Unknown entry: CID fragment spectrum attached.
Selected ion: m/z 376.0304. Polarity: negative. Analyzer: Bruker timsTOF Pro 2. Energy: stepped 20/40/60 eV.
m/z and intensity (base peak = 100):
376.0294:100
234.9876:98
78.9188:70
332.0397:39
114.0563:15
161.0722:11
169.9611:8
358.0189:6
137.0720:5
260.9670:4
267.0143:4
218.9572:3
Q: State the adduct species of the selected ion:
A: [M-H]-
Q: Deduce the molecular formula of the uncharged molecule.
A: C16H16BrN3O3
Q: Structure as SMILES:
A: Cc1c(C(=O)N2CCCC2C(=O)O)cnn1-c1ccc(Br)cc1
Q: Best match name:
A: 1-[1-(4-bromophenyl)-5-methyl-1H-pyrazole-4-carbonyl]pyrrolidine-2-carboxylic acid
